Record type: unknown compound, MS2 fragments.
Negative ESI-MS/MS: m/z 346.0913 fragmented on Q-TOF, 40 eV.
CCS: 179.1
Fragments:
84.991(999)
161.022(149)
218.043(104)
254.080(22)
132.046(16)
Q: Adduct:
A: [M-H]-
Q: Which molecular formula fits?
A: C15H16F3NO5
Q: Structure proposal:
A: O=C(O)CN(C(=O)c1ccc(OC(F)(F)F)cc1)C1CCOCC1
